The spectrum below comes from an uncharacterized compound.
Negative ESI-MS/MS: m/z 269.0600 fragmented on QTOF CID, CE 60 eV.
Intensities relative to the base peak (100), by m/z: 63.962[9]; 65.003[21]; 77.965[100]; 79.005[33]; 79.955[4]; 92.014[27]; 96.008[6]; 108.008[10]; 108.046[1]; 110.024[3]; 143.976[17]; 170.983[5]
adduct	[M-H]-
formula	C11H14N2O4S
groups	alcohol; nitrile; sulfonamide; furan
smiles	N#Cc1ccc(S(=O)(=O)NCC2(O)CCCC2)o1
